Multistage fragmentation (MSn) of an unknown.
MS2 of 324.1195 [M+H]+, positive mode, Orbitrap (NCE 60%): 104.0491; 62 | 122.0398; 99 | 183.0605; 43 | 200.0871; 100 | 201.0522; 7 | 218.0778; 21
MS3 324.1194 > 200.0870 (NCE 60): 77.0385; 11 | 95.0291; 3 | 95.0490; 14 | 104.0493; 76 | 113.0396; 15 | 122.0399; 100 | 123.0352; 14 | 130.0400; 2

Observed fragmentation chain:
C20H16F2NO+ -(C7H5FO)-> C13H11FN+
Which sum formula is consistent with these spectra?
C20H15F2NO
What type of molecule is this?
Benzenoids / Triphenyl compounds
What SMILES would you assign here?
NC(=O)C(c1ccccc1)(c1ccc(F)cc1)c1ccc(F)cc1
Identify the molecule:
Senicapoc
